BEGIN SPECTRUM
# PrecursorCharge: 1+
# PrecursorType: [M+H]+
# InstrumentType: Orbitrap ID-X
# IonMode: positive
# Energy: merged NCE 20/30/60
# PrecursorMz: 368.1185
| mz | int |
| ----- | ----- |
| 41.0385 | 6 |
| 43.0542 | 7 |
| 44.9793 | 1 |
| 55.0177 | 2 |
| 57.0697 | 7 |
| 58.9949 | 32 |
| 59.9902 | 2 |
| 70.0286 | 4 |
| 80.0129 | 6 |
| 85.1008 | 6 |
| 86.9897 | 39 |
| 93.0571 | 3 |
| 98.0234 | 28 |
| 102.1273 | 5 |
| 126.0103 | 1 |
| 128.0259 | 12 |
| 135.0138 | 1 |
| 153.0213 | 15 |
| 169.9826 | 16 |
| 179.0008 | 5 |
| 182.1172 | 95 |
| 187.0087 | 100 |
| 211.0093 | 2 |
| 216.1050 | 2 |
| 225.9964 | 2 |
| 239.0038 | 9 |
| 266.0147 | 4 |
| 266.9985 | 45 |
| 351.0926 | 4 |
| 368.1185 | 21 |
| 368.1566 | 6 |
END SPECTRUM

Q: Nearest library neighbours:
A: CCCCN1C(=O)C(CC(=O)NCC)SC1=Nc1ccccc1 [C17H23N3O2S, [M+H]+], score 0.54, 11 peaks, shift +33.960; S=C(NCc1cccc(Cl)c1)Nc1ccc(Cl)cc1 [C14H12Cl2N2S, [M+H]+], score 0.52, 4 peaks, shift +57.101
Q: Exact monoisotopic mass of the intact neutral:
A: 367.1121
Q: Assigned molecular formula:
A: C17H22ClN3O2S
Q: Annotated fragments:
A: 266.9985 C11H8ClN2O2S+, 187.0087 C7H8ClN2S+, 182.1172 C10H16NO2+, 169.9826 C7H5ClNS+, 153.0213 C7H6ClN2+, 98.0234 C4H4NO2+, 86.9897 C3H3OS+, 58.9949 C2H3S+
Q: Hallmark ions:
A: 57.0697 = butyl cation
Q: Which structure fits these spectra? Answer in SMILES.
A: C(=O)(CC1SC(Nc2ccc(Cl)cc2)=NC1=O)NCCCCCC
